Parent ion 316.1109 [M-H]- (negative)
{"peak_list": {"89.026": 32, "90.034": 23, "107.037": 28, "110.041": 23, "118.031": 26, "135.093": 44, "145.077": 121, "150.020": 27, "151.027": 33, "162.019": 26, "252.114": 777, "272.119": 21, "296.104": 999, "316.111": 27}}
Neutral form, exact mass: 317.1176. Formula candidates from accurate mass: C9H22ClFN5O2P (-0.6 ppm), C16H16FN3O3 (+1.9 ppm), C11H25ClFN3S2 (+6.1 ppm), C12H22ClF2NO4 (-7.5 ppm); 50 CHNOPSFCl formulas within 10 ppm. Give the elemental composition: C16H16FN3O3. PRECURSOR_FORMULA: C16H15FN3O3-. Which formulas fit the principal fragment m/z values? 296.104 C16H14N3O3-; 252.114 C15H14N3O-; 145.077 C9H9N2-. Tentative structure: Cc1ncc(C(=O)Nc2cc(C(=O)O)ccc2F)c(C(C)C)n1. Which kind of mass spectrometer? Bruker timsTOF Pro 2. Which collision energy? 20/40/60 eV combined. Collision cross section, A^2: 253.5.
